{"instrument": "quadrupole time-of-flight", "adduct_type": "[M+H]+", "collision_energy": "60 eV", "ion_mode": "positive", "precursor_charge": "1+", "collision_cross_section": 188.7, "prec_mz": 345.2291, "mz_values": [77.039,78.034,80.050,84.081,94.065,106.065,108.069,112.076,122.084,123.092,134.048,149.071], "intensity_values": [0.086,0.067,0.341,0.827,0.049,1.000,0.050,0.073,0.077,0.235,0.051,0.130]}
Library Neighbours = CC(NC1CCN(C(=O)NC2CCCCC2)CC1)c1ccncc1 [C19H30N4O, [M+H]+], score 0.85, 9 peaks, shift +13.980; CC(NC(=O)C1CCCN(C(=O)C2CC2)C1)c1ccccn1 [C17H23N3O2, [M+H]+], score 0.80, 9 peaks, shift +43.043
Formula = C19H28N4O2
Smiles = CC(NC(=O)C1CCCN(C(=O)NC2CCCC2)C1)c1ccncc1
